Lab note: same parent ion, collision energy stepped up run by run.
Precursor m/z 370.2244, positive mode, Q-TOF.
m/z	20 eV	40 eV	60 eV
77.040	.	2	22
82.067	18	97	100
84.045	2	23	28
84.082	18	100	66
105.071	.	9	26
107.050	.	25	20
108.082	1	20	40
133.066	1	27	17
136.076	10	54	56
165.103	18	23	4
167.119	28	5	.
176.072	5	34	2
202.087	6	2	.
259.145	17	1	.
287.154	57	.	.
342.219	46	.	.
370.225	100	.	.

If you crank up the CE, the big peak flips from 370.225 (C20H28N5O2+) to 82.067 (C5H8N+).
Ion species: [M+H]+
Fragment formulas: 176.072 C10H10NO2+; 133.066 C9H9O+; 107.050 C7H7O+; 105.071 C8H9+; 84.082 C5H10N+; 84.045 C4H6NO+; 82.067 C5H8N+; 77.040 C6H5+
Elemental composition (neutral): C20H27N5O2
In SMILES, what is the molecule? Cc1c(C(=O)N2CCC(Oc3ccccc3)CC2)nnn1C1CCNCC1
Assigned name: 4-[5-methyl-4-(4-phenoxypiperidine-1-carbonyl)-1H-1,2,3-triazol-1-yl]piperidine
